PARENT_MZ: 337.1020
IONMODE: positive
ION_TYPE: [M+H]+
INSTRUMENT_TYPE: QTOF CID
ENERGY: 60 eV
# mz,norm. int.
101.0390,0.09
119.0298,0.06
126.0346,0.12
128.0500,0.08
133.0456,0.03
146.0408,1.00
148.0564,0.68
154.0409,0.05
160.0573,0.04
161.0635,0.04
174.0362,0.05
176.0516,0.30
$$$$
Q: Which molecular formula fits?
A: C16H17FN2O3S
Q: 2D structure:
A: CC1CN(C(=O)c2cnc3ccc(F)cc3c2)CCS(=O)(=O)C1
Q: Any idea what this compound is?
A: 4-(6-fluoroquinoline-3-carbonyl)-6-methyl-1lambda6,4-thiazepane-1,1-dione
